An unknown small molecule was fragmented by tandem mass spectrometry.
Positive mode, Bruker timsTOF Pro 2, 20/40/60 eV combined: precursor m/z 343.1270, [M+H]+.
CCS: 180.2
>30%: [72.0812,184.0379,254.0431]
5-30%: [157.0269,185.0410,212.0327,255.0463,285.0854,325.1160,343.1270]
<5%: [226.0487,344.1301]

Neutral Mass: 342.1191
Precursor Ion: C16H18F3N2O3+
Fragments: 285.0854 C13H12F3N2O2+, 254.0431 C12H7F3NO2+, 212.0327 C10H5F3NO+, 184.0379 C9H5F3N+, 72.0812 C4H10N+
Formula: C16H17F3N2O3
Smiles: Cc1oc(-c2cccc(C(F)(F)F)c2)nc1C(=O)N(C)C(C)CO
